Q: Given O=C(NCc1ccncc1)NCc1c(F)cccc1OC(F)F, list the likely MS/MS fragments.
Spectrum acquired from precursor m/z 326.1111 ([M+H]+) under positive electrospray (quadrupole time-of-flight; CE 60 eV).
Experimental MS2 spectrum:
[79.0416,4.6] "C5H5N+"
[80.0494,48.0] "C5H6N+"
[92.0496,10.2] "C6H6N+"
[93.0574,100.0] "C6H7N+"
[97.0446,2.4] "C6H6F+"
[101.0200,3.2]
[107.0294,2.2] "C7H4F+"
[107.0606,41.2] "C6H7N2+"
[109.0454,3.7]
[117.0446,2.7] "C7H5N2+"
[125.0399,13.3] "C7H6FO+"
[127.0357,33.5] "C7H5F2+"
[135.0558,59.2] "C7H7N2O+"
Collision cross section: 173.5
